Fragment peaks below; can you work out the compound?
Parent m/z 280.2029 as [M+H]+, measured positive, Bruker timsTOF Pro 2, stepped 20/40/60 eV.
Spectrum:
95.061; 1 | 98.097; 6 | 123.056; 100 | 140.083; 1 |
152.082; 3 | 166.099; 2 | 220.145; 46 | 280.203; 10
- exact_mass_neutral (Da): 279.1947
- Identify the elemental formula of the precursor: C15H26N3O2+
- Assign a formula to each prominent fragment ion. 220.145 C12H18N3O+; 152.082 C7H10N3O+; 123.056 C6H7N2O+; 98.097 C6H12N+
- What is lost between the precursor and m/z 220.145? C3H8O
- What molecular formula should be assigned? C15H25N3O2
- From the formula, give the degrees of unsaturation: 5
- Inferred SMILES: C(=O)(c1n[nH]c(C)c1C)N1CCCC(OCCC)CC1
